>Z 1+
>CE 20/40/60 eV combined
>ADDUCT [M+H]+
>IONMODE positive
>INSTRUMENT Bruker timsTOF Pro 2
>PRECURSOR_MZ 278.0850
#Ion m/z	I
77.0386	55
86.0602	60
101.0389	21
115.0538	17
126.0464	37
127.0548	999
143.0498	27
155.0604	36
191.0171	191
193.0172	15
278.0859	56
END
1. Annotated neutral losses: C4H9NO (morpholine) to 191.0171
2. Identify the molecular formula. C14H15NO3S
3. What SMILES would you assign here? O=S(=O)(c1cccc2ccccc12)N1CCOCC1
